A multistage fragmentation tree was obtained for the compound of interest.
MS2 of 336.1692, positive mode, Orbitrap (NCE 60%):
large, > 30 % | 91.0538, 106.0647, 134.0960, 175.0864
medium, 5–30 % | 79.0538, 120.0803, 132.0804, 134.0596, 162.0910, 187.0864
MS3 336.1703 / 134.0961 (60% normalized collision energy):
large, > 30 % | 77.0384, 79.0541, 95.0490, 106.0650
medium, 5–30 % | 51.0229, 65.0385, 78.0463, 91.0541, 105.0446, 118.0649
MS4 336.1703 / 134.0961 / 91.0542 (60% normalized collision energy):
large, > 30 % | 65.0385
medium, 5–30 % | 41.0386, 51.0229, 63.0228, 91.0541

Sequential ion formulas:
C20H22N3O2+, minus C11H10N2O2 gives C9H12N+, minus C2H5N gives C7H7+
- Which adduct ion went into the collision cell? [M+H]+
- From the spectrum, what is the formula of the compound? C20H21N3O2
- Identify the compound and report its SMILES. CCc1nc(OCC(=O)N(CC)c2ccccc2)c2ccccc2n1
- What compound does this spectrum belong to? N-ethyl-2-[(2-ethylquinazolin-4-yl)oxy]-N-phenylacetamide
